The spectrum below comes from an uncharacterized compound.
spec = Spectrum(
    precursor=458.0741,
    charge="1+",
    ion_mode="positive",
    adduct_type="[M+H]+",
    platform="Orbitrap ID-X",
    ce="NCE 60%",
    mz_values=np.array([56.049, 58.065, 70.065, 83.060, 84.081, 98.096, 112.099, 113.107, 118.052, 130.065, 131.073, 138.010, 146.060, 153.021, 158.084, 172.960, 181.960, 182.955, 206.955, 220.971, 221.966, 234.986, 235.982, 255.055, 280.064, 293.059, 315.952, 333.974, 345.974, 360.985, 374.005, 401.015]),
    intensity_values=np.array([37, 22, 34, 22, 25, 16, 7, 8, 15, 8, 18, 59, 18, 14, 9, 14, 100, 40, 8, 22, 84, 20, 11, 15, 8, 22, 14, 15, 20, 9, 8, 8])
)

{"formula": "C21H21BrClN5", "smiles": "CC1CN(c2nc(-c3ccc(Cl)cc3)nnc2-c2ccc(Br)cc2)CC(C)N1"}
